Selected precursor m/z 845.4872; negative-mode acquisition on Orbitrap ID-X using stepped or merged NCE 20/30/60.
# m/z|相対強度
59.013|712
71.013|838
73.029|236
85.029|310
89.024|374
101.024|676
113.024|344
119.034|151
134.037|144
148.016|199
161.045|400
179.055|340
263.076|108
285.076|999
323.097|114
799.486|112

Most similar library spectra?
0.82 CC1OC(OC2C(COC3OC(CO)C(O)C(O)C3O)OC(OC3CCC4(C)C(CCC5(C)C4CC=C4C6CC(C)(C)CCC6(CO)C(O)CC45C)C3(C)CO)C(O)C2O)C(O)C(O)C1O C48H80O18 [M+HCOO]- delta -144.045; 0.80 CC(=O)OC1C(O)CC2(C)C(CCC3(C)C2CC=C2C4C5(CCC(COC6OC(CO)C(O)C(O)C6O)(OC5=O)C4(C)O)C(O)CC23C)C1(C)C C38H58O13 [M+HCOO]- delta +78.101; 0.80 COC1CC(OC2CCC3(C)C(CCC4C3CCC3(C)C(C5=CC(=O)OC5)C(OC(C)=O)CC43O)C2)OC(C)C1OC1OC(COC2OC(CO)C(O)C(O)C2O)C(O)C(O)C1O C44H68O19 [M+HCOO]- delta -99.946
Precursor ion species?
[M+HCOO]-
Which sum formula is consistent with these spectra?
C42H72O14
Major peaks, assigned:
161.045 C6H9O5-; 101.024 C4H5O3-; 89.024 C3H5O3-; 71.013 C3H3O2-; 59.013 C2H3O2-
Ontology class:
Steroids and steroid derivatives
Predicted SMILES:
CC(CCC(OC1OC(COC2OC(CO)C(O)C(O)C2O)C(O)C(O)C1O)C(C)(C)O)C1CCC2(C)C3CC=C4C(CCC(O)C4(C)C)C3(C)C(O)CC12C
State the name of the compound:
Mogroside IIA1
